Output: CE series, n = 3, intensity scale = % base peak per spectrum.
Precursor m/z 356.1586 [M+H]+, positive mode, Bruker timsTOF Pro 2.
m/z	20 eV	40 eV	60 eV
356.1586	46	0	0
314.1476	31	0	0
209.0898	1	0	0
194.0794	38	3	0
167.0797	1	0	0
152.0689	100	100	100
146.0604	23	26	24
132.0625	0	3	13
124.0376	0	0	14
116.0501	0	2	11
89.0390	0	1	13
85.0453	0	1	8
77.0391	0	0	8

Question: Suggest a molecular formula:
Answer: C17H20F3N3O2
Question: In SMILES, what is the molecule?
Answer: c1(CNC2CCC(C(F)(F)F)N(C(C)=O)C2)ccc(C#N)c(OC)c1
